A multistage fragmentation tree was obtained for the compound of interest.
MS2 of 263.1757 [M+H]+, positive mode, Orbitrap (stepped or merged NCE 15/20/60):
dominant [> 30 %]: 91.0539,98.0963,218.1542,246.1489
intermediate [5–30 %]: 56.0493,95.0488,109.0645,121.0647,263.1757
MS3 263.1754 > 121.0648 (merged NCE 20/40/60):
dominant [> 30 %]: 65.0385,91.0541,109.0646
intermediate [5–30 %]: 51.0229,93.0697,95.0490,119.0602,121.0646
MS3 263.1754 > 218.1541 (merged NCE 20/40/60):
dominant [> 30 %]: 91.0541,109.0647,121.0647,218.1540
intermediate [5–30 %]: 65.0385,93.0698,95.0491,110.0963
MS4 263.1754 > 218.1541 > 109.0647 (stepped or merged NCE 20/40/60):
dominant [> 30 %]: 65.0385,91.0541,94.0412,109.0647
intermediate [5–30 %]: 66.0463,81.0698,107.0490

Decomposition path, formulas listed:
C15H23N2O2+ -(C7H14N2O)-> C8H9O+
C15H23N2O2+ -(CH3NO)-> C14H20NO+ -(C7H11N)-> C7H9O+
Question: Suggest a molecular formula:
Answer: C15H22N2O2
Question: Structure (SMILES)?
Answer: CC1CCN(C(=O)COc2cccc(CN)c2)CC1
